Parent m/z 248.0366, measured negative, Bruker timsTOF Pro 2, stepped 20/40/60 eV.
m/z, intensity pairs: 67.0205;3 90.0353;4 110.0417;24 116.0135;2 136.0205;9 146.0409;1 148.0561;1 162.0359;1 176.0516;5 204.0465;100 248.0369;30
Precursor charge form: [M-H]-
So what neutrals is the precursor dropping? CO2 (carbon dioxide) to 204.0465
Identify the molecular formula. C12H8FNO4
Give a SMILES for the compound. O=C(Nc1cc(F)ccc1C(=O)O)c1ccoc1
What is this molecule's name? 4-fluoro-2-(furan-3-amido)benzoic acid
